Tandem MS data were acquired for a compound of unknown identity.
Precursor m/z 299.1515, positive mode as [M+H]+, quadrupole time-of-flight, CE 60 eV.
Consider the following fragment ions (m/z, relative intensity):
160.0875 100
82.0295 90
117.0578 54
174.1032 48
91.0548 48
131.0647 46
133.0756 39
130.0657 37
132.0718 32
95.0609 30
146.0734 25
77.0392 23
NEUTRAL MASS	298.1430
PRECURSOR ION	C16H19N4O2+
FRAGMENTS	174.1032 C10H12N3+; 160.0875 C9H10N3+; 117.0578 C8H7N+; 91.0548 C7H7+; 82.0295 C4H4NO+
FORMULA	C16H18N4O2
RDBE	10
GROUPS	amide; pyrrolidine; pyrazole
SMILES	Cc1cc(C(=O)N2C3C=C(c4ccnn4C)CC2CC3)on1
NAME	8-(3-methyl-1,2-oxazole-5-carbonyl)-3-(1-methyl-1H-pyrazol-5-yl)-8-azabicyclo[3.2.1]oct-2-ene
